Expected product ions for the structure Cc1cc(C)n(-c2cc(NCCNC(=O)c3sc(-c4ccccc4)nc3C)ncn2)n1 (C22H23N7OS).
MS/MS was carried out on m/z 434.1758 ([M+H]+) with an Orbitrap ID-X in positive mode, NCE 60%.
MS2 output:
<pre>
174.0372   100 = C10H8NS+;
202.0321   87 = C11H8NOS+;
70.9949   19;
245.0745   15 = C13H13N2OS+;
190.1088   14 = C9H12N5+;
133.0107   11;
216.1245   7 = C11H14N5+;
97.0760   6 = C5H9N2+;
259.1305   2 = C12H15N6O+;
176.0531   2 = C10H10NS+
</pre>
